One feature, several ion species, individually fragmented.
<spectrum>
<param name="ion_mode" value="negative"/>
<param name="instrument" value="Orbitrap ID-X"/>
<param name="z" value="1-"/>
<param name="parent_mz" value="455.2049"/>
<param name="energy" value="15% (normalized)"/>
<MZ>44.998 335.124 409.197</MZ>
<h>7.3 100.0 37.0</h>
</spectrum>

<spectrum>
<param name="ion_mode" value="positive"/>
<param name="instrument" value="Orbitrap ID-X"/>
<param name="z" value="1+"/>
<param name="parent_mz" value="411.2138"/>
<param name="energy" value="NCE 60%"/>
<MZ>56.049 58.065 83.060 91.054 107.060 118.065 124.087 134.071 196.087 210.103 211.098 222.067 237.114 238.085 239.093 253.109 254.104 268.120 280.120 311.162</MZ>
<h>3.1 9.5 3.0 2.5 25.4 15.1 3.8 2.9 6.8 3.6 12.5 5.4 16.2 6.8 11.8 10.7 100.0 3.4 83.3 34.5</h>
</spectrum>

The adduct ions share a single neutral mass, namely 410.2067 from 455.2049 as [M+HCOO]-, 410.2065 from 411.2138 as [M+H]+.
{"formula": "C21H26N6O3", "fragments": "from the [M+HCOO]- precursor, 409.197 C21H25N6O3-, 44.998 CHO2-", "smiles": "CN(CCNc1ccc2ncc(-c3ccc(C(N)=O)cc3)n2n1)C(=O)OC(C)(C)C"}
